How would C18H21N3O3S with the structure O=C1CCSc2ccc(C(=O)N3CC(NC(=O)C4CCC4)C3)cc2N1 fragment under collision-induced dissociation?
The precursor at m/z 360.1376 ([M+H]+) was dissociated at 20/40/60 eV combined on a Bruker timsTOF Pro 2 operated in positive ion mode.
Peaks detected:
#;m/e;I
1;206.028;100
2;360.139;74
3;279.081;34
4;156.103;11
5;178.033;8
6;151.022;8
7;122.007;7
8;136.022;6
9;278.097;5
10;152.018;5
11;124.023;4
12;138.092;4
Collision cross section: 193.4
